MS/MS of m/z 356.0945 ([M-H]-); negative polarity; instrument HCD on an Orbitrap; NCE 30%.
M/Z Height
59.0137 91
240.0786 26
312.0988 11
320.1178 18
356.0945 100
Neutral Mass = 357.1011
Formula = C16H21Cl2N3O2
Fragments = 320.1178 C16H19ClN3O2-; 240.0786 C13H10N3O2-; 59.0137 C2H3O2-
Diagnostic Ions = 59.0137 = acetate or sugar cross-ring ion
Smiles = Cn1c(CCCC(=O)O)nc2cc(N(CCCl)CCCl)ccc21
Name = Bendamustine
